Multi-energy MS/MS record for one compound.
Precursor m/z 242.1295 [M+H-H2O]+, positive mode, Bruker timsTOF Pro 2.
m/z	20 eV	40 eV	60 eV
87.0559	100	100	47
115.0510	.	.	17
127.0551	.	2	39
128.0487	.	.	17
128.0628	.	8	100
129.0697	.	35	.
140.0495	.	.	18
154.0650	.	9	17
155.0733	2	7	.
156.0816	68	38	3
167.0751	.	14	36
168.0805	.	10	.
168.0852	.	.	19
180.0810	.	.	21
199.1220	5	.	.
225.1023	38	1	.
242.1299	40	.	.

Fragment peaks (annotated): 87.0559 C3H7N2O+. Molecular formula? C14H17N3O2. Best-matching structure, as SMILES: O=C(NCCNc1ccccc1)NCc1ccco1. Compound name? 3-[(furan-2-yl)methyl]-1-[2-(phenylamino)ethyl]urea.
